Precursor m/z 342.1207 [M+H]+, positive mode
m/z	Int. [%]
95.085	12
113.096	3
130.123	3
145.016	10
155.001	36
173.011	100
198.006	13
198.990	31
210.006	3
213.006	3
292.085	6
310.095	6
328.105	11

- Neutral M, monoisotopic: 341.1142
- Anyone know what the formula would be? C15H20ClN3O4
- Ion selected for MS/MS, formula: C15H21ClN3O4+
- 2D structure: COC(=O)c1ncc(NC(=O)NCC2CCCC(C)O2)cc1Cl
- MS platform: Orbitrap ID-X
- CE: 30% (normalized)
